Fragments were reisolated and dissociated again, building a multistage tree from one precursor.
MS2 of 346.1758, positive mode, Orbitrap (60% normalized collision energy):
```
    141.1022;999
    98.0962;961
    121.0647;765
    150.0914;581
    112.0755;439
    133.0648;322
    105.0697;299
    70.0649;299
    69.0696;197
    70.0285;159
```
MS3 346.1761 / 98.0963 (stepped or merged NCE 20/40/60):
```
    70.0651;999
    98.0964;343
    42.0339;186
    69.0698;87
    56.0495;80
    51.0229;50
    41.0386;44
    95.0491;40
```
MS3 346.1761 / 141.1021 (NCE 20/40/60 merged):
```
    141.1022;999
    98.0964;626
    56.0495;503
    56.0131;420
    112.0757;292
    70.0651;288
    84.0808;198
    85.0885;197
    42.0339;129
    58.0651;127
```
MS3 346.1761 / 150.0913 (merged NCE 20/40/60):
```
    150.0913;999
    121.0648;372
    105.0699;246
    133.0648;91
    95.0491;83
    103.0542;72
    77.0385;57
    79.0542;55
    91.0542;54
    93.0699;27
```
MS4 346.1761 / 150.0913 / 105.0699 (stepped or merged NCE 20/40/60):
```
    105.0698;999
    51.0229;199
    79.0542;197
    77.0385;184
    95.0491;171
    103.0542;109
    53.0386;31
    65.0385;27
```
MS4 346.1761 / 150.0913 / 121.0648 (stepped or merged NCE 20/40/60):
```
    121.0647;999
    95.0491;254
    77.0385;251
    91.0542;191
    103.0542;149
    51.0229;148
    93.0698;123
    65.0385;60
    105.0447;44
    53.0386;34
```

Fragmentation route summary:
C18H24N3O4+, minus C12H12N2O4 gives C6H12N+
C18H24N3O4+, minus C11H11NO3 gives C7H13N2O+
C18H24N3O4+, minus C9H12N2O3 gives C9H12NO+, minus CH3NO gives C8H9+
C18H24N3O4+, minus C9H12N2O3 gives C9H12NO+, minus CH3N gives C8H9O+
Precursor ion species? [M+H]+
Neutral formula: C18H23N3O4
SMILES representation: CCC1(CC)NC(=O)N(CC(=O)N2CCc3ccc(O)cc3C2)C1=O
